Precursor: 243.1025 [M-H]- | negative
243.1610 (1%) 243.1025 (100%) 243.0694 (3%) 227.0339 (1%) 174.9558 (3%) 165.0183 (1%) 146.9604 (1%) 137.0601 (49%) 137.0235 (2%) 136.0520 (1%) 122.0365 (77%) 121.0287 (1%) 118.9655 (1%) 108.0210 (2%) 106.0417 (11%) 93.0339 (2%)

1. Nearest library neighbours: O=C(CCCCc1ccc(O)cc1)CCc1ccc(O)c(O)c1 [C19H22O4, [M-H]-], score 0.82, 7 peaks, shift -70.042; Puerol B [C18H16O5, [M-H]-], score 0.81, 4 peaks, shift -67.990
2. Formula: C15H16O3
3. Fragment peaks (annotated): 137.0601 C8H9O2-; 122.0365 C7H6O2-; 106.0417 C7H6O-
4. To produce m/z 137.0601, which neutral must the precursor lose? C7H6O
5. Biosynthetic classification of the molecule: Shikimates and Phenylpropanoids > Stilbenoids
6. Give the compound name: Batatasin IV
7. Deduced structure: COc1cc(O)cc(CCc2ccccc2O)c1
8. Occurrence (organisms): Dioscorea alata, Dioscorea rotundata, Dioscorea polystachya, among others
9. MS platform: Orbitrap ID-X
10. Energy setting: NCE 20/45/60 merged
